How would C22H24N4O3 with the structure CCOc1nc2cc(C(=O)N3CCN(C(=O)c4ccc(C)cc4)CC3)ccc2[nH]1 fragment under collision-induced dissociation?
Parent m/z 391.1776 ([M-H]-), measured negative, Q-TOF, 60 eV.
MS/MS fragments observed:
131.025 29 C7H3N2O-
132.033 100 C7H4N2O-
160.028 6 C8H4N2O2-
202.062 12 C10H8N3O2-
243.089 13 C12H11N4O2-
362.138 7 C20H18N4O3-
363.148 19 C20H19N4O3-
CCS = 211.2
